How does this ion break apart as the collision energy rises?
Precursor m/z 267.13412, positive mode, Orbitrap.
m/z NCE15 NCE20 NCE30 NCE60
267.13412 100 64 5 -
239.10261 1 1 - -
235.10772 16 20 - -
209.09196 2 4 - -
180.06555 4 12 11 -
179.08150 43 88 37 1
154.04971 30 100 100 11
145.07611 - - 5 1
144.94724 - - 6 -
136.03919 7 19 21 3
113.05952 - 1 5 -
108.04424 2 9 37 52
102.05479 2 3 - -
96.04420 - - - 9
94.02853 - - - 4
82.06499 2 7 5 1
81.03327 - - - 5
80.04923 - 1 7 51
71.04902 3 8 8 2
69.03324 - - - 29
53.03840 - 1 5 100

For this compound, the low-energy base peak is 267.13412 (C13H19N2O4+) and the high-energy base peak is 53.03840 (C4H5+).
Question: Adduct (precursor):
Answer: [M+H]+
Question: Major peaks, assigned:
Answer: 235.10772 C12H15N2O3+, 180.06555 C9H10NO3+, 179.08150 C9H11N2O2+, 136.03919 C7H6NO2+, 108.04424 C6H6NO+, 80.04923 C5H6N+, 69.03324 C4H5O+, 53.03840 C4H5+
Question: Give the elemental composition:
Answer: C13H18N2O4
Question: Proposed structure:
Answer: COCC1CN(C(=O)c2ncoc2C2CC2)CCO1
Question: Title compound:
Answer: 4-(5-cyclopropyl-1,3-oxazole-4-carbonyl)-2-(methoxymethyl)morpholine
